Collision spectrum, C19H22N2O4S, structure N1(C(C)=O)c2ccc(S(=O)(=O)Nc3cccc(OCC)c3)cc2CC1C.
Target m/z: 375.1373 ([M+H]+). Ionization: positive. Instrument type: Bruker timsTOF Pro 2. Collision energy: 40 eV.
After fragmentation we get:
++ 5–30 %	109.053 [C6H7NO+] 117.058 [C8H7N+] 146.098 [C10H12N+]
+++ > 30 %	118.066 [C8H8N+] 132.082 [C9H10N+] 133.089 [C9H11N+] 148.077 [C9H10NO+] 174.092 [C11H12NO+]
